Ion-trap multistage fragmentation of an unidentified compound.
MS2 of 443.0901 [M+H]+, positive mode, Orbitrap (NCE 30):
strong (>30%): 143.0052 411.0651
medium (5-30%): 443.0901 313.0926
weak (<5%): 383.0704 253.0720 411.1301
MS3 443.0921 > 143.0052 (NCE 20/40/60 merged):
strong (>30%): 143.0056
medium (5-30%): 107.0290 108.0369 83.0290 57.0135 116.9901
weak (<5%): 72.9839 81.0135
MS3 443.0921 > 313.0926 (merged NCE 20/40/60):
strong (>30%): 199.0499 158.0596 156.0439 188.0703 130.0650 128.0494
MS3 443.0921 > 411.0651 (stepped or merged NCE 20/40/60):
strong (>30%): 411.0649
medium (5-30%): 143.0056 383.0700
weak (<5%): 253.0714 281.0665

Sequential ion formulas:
C21H17ClFN4O4+ -(C14H12N4O4)-> C7H5ClF+
C21H17ClFN4O4+ -(C6H4ClF)-> C15H13N4O4+
C21H17ClFN4O4+ -(CH4O)-> C20H13ClFN4O3+
- Anyone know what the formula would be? C21H16ClFN4O4
- Structure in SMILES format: COC(=O)c1cccc(-n2ccn3c(=O)n(Cc4c(F)cccc4Cl)nc3c2=O)c1C
